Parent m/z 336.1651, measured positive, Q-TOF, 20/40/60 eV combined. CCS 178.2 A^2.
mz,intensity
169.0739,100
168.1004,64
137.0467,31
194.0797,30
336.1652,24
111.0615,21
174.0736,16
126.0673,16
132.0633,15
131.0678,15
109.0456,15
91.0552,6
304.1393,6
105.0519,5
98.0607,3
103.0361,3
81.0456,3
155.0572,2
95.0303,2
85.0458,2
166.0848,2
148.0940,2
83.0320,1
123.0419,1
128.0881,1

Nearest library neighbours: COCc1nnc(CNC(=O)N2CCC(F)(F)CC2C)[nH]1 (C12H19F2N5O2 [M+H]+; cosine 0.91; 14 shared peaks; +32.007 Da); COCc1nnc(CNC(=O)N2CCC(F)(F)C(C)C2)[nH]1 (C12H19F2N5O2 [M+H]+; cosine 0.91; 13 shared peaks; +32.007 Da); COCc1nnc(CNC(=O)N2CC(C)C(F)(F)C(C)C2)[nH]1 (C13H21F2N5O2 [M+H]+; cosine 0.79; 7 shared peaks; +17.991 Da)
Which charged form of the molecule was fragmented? [M+H]+
If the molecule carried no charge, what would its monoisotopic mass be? 335.1569
What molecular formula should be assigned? C13H20F3N5O2
Calculated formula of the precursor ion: C13H21F3N5O2+
Fragmentation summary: 194.0797 C8H11F3NO+; 169.0739 C6H9N4O2+; 168.1004 C7H13F3N+
Structural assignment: COCc1nnc(CNC(=O)N2CCCC(C(F)(F)F)C2C)[nH]1
